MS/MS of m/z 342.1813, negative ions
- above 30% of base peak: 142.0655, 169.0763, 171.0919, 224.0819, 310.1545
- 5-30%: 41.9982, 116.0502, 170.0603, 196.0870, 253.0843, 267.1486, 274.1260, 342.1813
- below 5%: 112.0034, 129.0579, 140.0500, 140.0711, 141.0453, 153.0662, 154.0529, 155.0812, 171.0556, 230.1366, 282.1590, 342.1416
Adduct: [M-H]-
Candidate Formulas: C12H22FN9O2 (+1.5 ppm), C19H25N3O3 (-3.0 ppm), C13H30ClN3O5 (+3.4 ppm), C12H30N3O6P (+3.9 ppm); 19 CHNOPSFCl formulas within 5 ppm
Formula: C19H25N3O3
Fragments: 310.1545 C18H20N3O2-, 224.0819 C13H10N3O-, 196.0870 C12H10N3-, 171.0919 C11H11N2-, 169.0763 C11H9N2-, 142.0655 C10H8N-, 116.0502 C8H6N-, 41.9982 CNO-
Class: Organic acids and derivatives / Carboxylic acids and derivatives
Smiles: COC(=O)C(CC(C)C)NC(=O)N1CCc2c([nH]c3ccccc23)C1
Instrument: Orbitrap ID-X, MSn scans merged into one pseudo-MS2
Collision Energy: stepped or merged NCE 20/30/40/60
